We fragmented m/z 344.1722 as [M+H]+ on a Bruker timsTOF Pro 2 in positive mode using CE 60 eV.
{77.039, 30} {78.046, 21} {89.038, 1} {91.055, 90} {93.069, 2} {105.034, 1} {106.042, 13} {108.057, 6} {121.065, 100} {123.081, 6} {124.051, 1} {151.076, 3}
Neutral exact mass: 343.1644. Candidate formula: C17H21N5O3. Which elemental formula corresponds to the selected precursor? C17H22N5O3+. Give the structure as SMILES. O=C(NCc1cc(OC)ccc1OC)Nc1cc(C)n(CCC#N)n1. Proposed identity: 3-[1-(2-cyanoethyl)-5-methyl-1H-pyrazol-3-yl]-1-[(2,5-dimethoxyphenyl)methyl]urea.
